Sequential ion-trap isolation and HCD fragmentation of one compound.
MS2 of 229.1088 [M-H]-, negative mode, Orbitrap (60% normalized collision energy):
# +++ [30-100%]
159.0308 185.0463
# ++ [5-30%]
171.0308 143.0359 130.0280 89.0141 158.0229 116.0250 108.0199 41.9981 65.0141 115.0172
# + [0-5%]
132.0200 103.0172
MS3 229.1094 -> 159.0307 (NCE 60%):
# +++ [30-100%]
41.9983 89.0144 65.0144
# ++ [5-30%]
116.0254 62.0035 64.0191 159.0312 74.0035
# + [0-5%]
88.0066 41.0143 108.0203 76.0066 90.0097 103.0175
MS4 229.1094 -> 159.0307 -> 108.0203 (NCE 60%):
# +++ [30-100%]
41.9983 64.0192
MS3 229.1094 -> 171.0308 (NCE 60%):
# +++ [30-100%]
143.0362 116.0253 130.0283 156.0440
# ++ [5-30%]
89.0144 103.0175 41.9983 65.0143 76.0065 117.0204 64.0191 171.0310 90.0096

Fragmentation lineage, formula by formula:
C12H13N4O- -(C5H10)-> C7H3N4O- -(C3HN)-> C4H2N3O-
C12H13N4O- -(C4H10)-> C8H3N4O-
{"formula": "C12H14N4O", "class": "Organoheterocyclic compounds > Imidazopyrazines", "smiles": "n1cc(C#C)nc2c1[nH]c(=O)n2C(CC)CC", "name": "Tirasemtiv"}
